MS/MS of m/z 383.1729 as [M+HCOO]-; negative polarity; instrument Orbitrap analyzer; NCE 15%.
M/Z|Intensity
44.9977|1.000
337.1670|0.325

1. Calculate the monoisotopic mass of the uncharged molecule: 338.1743
2. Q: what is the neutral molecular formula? C19H22N4O2
3. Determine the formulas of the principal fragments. 337.1670 C19H21N4O2-
4. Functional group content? amide; lactam; benzene ring; imidazole
5. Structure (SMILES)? O=C(NCc1ccc(N2CCCC2=O)cc1)C1CCn2cncc2C1
